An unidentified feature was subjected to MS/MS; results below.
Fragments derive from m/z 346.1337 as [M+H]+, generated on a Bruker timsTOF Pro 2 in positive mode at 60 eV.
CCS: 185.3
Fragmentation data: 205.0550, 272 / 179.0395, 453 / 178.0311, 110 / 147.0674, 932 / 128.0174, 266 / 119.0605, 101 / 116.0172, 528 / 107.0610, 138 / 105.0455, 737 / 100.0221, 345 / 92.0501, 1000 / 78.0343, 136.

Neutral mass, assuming [M+H]+: 346.1337 - 1.0073 = 345.1264 Da.
Of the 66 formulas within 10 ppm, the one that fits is C16H19N5O2S (+1.4 ppm, RDBE 10).
Peak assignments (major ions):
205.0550 C9H9N4S+, loss of C7H11NO2
179.0395 C7H7N4S+, loss of C9H13NO2
147.0674 C7H7N4+, loss of C9H13NO2S
128.0174 C5H6NOS+, loss of C11H14N4O
116.0172 C4H6NOS+, loss of C12H14N4O
100.0221 C4H6NS+, loss of C12H14N4O2
92.0501 C6H6N+, loss of C10H14N4O2S
Output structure O=C1C(Sc2n[nH]c(-c3ccccn3)n2)CCN1C1CCOCC1, formula C16H19N5O2S.
